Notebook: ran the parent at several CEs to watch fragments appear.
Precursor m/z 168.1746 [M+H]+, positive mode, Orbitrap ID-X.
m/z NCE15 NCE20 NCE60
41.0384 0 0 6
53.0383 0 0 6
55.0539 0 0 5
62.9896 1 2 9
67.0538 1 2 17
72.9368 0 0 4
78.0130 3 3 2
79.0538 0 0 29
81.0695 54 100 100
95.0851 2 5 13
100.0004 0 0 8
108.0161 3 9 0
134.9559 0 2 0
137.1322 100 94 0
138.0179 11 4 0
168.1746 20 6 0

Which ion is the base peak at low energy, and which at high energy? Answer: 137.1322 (C10H17+) and 81.0695 (C6H9+), respectively.
Major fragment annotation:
137.1322 C10H17+; 95.0851 C7H11+; 81.0695 C6H9+; 79.0538 C6H7+; 67.0538 C5H7+
State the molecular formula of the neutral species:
C11H21N
State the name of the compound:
N,2,3,3-tetramethylbicyclo[2.2.1]heptan-2-amine
Structure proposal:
CNC1(C)C2CCC(C2)C1(C)C
What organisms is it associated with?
Wettsteinia inversa
